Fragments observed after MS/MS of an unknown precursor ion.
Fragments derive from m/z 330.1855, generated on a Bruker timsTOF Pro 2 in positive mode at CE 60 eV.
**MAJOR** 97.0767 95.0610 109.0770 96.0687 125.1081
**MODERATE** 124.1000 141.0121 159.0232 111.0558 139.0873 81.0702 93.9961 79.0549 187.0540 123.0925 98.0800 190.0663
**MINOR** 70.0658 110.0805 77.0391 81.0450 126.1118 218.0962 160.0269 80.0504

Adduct [M+H]+ -> M = 330.1855 - 1.0073 = 329.1782 Da
31 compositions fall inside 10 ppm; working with C15H27N3O3S (+2.8 ppm; RDBE 4).
My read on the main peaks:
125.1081 C7H13N2+, loss of C8H15NO3S
109.0770 C6H9N2+, loss of C9H19NO3S
97.0767 C5H9N2+, loss of C10H19NO3S
96.0687 C5H8N2+, loss of C10H20NO3S
95.0610 C5H7N2+, loss of C10H21NO3S
Cleaved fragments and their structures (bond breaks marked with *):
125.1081 *c1c(C)nn(CC)c1C
97.0767 *c1c(C)nn(*)c1C
96.0687 *c1c(C)nn(*)c1C
95.0610 *c1c(C)nn(*)c1C
Match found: C15H27N3O3S / CCn1nc(C)c(S(=O)(=O)N(C)C2CCC(OC)CC2)c1C
